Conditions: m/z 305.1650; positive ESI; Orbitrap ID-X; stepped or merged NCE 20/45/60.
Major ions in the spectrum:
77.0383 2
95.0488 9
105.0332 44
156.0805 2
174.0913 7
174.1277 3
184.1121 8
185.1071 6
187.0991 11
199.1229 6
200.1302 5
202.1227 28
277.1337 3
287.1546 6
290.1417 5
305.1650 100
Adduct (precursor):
[M+H]+
Determine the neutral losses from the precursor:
H2O (water) to 287.1546
Best-fit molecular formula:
C20H20N2O
Annotated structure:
Cc1c(C)n2c3c(cc(NC(=O)c4ccccc4)cc13)CCC2
Compound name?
N-(1,2-dimethyl-5,6-dihydro-4H-pyrrolo[3,2,1-ij]quinolin-8-yl)benzamide
